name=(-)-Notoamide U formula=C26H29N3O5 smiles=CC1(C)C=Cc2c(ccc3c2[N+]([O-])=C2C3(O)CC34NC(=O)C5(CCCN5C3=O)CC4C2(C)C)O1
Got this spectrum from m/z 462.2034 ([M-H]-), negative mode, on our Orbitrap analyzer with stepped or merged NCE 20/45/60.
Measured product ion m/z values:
MAJOR [30-100%]: m/z 462.2010
MODERATE [5-30%]: m/z 146.0246; 151.0512; 159.0326; 160.0401; 165.0666; 198.0553; 200.0707; 213.0787; 214.0502; 214.0868; 228.0655; 229.0736; 230.0816; 242.0809; 376.1279; 380.1586
MINOR [0-5%]: m/z 163.0508; 282.1118; 394.1381
